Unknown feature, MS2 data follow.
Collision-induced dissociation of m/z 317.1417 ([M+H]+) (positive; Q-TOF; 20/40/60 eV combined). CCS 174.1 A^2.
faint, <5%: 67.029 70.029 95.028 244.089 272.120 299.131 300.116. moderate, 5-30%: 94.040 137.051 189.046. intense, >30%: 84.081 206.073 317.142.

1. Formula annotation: C16H17FN4O2
2. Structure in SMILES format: O=C1NCCCCC1Nc1nccc(Oc2ccc(F)cc2)n1
